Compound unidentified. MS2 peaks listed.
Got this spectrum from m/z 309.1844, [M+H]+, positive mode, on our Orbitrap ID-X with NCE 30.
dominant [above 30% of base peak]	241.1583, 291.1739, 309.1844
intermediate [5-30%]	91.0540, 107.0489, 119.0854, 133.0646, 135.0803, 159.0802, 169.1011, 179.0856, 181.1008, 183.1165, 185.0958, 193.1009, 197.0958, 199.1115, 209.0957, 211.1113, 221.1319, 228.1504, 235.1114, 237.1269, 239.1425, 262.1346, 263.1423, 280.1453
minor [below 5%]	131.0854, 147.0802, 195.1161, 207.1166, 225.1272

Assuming [M+H]+, subtracting the adduct gives 309.1844 - 1.0073 = 308.1771 Da for the neutral.
Searched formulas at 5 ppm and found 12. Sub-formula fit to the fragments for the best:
C11H22F2N6O2 -0.3 ppm, 82%
C16H25ClN4 +1.1 ppm, 68%
C21H24O2 -1.6 ppm, 100%
C12H26FN4O2P -2.0 ppm, 88%
C14H21FN6O +3.4 ppm, 82%
The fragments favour C21H24O2 (-1.6 ppm; RDBE 10).
Diagnostic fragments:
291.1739 C21H23O+, loss of water (H2O)
262.1346 C19H18O+, loss of C2H7O
241.1583 C17H21O+, loss of C4H4O
239.1425 C17H19O+, loss of C4H6O
228.1504 C16H20O+, loss of C5H5O
199.1115 C14H15O+, loss of C7H10O
159.0802 C11H11O+, loss of C10H14O
Product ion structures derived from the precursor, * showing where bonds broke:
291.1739 *C1(C#C)CCC2C3CCC4=CC(=O)CCC4=C3C=CC21CC
262.1346 *C1(C#C)CCC2C3CCC4=CC(=O)CCC4=C3C=CC21*
241.1583 *CC1C2CCC3=CC(=O)CCC3=C2C=CC1(*)CC
239.1425 *CC1C2CCC3=CC(=O)CCC3=C2C=CC1(*)CC
Which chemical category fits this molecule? Lipids and lipid-like molecules > Steroids and steroid derivatives > Estrane steroids
The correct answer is Gestrinone, C21H24O2, SMILES C#CC1(O)CCC2C3CCC4=CC(=O)CCC4=C3C=CC21CC.
